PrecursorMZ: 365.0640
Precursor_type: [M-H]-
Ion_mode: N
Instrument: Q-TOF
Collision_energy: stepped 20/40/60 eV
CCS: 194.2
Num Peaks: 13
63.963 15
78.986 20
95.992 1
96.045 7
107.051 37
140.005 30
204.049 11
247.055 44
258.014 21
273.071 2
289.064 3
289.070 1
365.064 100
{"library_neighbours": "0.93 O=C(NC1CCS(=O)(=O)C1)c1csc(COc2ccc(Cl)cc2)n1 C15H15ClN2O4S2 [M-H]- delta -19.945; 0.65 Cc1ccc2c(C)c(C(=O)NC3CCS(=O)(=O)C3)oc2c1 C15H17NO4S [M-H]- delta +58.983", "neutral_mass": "366.0708", "formula": "C16H18N2O4S2", "name": "N-(1,1-dioxo-1lambda6-thiolan-3-yl)-2-[(4-methylphenoxy)methyl]-1,3-thiazole-4-carboxamide", "smiles": "Cc1ccc(OCc2nc(C(=O)NC3CCS(=O)(=O)C3)cs2)cc1"}
